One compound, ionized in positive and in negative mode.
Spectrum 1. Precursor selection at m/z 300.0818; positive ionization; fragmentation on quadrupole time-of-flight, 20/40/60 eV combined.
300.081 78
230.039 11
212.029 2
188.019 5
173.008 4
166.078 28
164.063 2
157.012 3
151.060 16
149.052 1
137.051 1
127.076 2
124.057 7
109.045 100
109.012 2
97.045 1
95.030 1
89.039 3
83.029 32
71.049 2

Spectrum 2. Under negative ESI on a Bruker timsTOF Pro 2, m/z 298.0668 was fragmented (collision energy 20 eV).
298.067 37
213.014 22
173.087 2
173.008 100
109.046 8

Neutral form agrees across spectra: 299.0745 from 300.0818 as [M+H]+; 299.0741 from 298.0668 as [M-H]-.
1. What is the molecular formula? C12H14FN3O3S
2. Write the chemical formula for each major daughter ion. from the [M-H]- precursor, 173.008 C7H6FO2S-, 109.046 C7H6F-
3. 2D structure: Cc1c(F)cccc1S(=O)(=O)Nc1noc(C(C)C)n1
